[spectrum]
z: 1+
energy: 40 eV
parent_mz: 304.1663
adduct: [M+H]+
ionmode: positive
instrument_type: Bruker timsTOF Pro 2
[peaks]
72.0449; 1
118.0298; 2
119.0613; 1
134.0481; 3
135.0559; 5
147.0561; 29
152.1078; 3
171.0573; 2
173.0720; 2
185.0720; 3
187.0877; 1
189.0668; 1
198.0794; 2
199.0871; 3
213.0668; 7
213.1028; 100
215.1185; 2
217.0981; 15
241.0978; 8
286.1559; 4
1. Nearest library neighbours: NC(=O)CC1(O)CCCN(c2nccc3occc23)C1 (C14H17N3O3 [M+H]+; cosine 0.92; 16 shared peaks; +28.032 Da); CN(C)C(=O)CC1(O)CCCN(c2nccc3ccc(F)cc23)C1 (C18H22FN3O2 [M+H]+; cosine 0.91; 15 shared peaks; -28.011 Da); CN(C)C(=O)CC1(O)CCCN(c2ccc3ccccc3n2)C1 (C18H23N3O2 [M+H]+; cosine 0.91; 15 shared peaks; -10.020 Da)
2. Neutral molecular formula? C16H21N3O3
3. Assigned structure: CN(C)C(=O)CC1(O)CCCN(c2nccc3occc23)C1
4. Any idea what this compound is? 2-(1-{furo[3,2-c]pyridin-4-yl}-3-hydroxypiperidin-3-yl)-N,N-dimethylacetamide
